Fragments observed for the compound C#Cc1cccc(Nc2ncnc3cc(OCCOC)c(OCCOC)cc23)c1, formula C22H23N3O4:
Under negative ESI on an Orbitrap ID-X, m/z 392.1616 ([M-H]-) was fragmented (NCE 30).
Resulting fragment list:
+++ [> 30 %]: [274.061 [C16H8N3O2-]	275.069	302.092 [C18H12N3O2-]	333.110]
++ [5–30 %]: [288.077 [C17H10N3O2-]	392.160 [C22H22N3O4-]]
+ [≤ 5 %]: [332.102]
